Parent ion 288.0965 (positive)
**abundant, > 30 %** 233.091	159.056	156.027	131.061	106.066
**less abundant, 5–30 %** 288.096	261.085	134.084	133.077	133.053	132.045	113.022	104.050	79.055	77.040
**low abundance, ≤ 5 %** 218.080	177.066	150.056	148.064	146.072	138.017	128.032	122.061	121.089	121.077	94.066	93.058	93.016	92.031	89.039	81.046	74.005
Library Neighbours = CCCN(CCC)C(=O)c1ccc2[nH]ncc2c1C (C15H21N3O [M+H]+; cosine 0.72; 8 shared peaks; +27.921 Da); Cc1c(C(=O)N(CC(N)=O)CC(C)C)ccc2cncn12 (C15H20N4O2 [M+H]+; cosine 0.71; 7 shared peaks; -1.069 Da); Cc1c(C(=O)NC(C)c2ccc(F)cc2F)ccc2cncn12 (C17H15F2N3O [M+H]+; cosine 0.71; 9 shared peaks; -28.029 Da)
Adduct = [M+H]+
Formula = C12H12F3N3O2
Fragments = 156.027 C4H5F3NO2+; 133.077 C8H9N2+; 113.022 C3H4F3O+; 92.031 C3H4F2N+; 77.040 C3H6FO+
Smiles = Cc1c(C(=O)NCC(O)C(F)(F)F)ccc2cncn12
Instrument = Bruker timsTOF Pro 2
Collision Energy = 40 eV
